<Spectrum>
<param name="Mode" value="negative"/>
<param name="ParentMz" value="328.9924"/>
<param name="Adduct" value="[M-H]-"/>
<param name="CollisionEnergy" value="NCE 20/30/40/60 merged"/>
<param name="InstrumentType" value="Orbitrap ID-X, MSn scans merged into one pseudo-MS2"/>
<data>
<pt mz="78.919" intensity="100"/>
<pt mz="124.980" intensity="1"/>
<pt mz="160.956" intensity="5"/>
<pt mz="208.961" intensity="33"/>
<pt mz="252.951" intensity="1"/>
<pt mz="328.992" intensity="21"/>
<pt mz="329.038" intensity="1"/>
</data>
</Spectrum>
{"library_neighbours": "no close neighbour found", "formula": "C15H11BrN2O2", "precursor_ion": "C15H10BrN2O2-", "diagnostic_ions": "78.919 = bromide", "rdbe": "11", "smiles": "Cc1c(C(=O)Nc2cccnc2)oc2ccc(Br)cc12"}
